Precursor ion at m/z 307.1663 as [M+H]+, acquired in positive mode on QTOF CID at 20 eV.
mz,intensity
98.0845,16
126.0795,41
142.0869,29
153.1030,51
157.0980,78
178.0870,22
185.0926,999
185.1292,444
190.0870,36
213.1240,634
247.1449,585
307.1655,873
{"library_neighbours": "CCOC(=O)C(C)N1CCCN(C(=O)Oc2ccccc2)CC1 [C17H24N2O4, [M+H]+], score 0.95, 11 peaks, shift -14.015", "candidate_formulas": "C19H21F3 (-1.7 ppm), C16H22N2O4 (+3.5 ppm), C17H23FN2S (+7.9 ppm), C16H25ClF2O (+9.2 ppm), C7H21F3N8S (+9.2 ppm); 26 CHNOPSFCl formulas within 10 ppm", "formula": "C16H22N2O4", "precursor_ion": "C16H23N2O4+", "groups": "ester; methoxy; tertiary amine; carbamate; benzene ring", "smiles": "COC(=O)C(C)N1CCCN(C(=O)Oc2ccccc2)CC1"}
